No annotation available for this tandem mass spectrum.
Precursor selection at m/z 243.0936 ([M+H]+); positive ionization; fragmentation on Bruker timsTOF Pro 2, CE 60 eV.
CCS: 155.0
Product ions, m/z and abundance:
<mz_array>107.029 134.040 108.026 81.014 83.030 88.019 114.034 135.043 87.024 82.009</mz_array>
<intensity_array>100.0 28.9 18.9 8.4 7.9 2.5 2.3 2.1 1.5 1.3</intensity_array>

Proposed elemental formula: C14H11FN2O. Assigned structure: N#Cc1ccc(Cn2cccc(C)c2=O)c(F)c1. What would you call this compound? 3-fluoro-4-[(3-methyl-2-oxo-1,2-dihydropyridin-1-yl)methyl]benzonitrile.
